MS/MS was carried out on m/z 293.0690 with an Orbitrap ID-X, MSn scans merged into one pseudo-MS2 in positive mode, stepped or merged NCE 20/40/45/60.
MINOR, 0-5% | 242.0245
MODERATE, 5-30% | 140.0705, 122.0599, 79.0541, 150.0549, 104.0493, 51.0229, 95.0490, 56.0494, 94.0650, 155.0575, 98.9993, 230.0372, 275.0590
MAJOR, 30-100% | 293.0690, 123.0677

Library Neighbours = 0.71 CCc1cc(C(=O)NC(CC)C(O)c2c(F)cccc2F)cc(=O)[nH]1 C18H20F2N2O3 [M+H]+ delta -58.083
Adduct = [M+H]+
Neutral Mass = 292.0615
Candidate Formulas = C6H15Cl2FN6O2 (-0.1 ppm), C14H13ClN2O3 (+0.9 ppm), C10H14FN2O5P (-2.4 ppm), C12H18ClO4P (-4.8 ppm); 29 CHNOPSFCl formulas within 5 ppm
Formula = C14H13ClN2O3
Fragments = 275.0590 C14H12ClN2O2+, 242.0245 C13H7ClN2O+, 150.0549 C8H8NO2+, 122.0599 C7H8NO+, 104.0493 C7H6N+, 98.9993 C5H4Cl+, 95.0490 C6H7O+, 94.0650 C6H8N+
Smiles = CCc1cc(C(=O)Nc2ccc(Cl)cc2O)cc(=O)[nH]1
